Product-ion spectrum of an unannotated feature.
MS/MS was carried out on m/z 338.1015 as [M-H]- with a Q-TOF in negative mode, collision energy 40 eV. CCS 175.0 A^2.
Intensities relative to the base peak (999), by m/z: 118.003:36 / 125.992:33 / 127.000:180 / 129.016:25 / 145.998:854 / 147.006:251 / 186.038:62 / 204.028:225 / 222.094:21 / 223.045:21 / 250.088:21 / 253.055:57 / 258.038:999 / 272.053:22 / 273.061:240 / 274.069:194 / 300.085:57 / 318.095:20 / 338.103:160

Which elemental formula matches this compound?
C17H16F3NO3
Which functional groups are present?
amide, phenol, alcohol, benzene ring, aryl fluoride
SMILES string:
CN(C(=O)c1cc(F)c(F)c(O)c1F)C(CCO)c1ccccc1
